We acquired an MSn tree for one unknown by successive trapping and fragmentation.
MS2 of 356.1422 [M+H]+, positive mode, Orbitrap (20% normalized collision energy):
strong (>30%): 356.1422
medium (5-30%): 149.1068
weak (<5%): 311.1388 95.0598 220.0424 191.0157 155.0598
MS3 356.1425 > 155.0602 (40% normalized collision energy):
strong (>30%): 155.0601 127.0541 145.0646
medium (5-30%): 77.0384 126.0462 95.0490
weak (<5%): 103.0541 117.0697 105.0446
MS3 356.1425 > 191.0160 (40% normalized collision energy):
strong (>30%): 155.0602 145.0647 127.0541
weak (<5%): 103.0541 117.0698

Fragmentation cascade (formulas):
C19H22N3O2S+ -(C9H15N3)-> C10H7O2S+
formula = C19H21N3O2S
smiles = Cn1cc(C2CCCN(S(=O)(=O)c3cccc4ccccc34)C2)cn1
